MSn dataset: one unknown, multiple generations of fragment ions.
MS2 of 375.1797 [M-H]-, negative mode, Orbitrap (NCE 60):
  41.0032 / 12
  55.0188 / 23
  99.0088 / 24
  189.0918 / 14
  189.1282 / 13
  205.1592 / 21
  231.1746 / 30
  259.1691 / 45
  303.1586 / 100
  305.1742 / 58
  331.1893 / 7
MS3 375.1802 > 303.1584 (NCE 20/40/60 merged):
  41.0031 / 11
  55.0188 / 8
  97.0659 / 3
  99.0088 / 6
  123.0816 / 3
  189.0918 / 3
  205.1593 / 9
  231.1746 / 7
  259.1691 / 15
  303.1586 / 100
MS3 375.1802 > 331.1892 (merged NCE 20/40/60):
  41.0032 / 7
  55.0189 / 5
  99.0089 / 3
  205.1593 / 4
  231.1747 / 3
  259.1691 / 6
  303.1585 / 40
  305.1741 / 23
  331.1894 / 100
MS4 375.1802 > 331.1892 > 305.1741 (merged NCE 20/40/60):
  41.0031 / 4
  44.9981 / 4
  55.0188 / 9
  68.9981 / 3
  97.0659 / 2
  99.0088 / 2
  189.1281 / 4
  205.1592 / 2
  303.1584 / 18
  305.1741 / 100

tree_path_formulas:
C21H27O6- -(C3H4O2)-> C18H23O4-
C21H27O6- -(CO2)-> C20H27O4- -(C2H2)-> C18H25O4-
Q: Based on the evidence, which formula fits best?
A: C21H28O6
Q: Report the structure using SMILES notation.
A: CC12CCC3C(C)(C)C(O)CCC3(C)C1Cc1c(oc(C(=O)O)cc1=O)O2
